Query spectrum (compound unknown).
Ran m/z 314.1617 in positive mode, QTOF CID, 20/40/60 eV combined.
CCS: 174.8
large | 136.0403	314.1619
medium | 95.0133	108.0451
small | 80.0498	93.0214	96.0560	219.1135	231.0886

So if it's [M+H]+, the molecule itself is 314.1617 - 1.0073 = 313.1544 Da.
Of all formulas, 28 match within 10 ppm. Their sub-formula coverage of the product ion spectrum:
C16H19N5O2 +1.8 ppm, 100%
C13H20FN5O3 -1.9 ppm, 100%
C14H24N3O3P -3.5 ppm, 100%
C15H24ClN3O2 -4.1 ppm, 98%
C11H20ClN9 +4.5 ppm, 100%
Coverage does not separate C16H19N5O2 from C11H20ClN9; the formula is C16H19N5O2 (+1.8 ppm, RDBE 10).
Fragment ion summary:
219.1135 C12H15N2O2+, loss of C4H5N3
136.0403 C7H6NO2+, loss of C9H14N4
108.0451 C6H6NO+, loss of C10H14N4O
Pieces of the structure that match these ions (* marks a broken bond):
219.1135 *C1CCN(C(=O)c2ccc(OC)nc2)CC1
136.0403 *C(=O)c1ccc(OC)nc1
108.0451 *c1ccc(OC)nc1
Best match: N-[1-(6-methoxypyridine-3-carbonyl)piperidin-4-yl]pyridazin-3-amine (C16H19N5O2), SMILES COc1ccc(C(=O)N2CCC(Nc3cccnn3)CC2)cn1
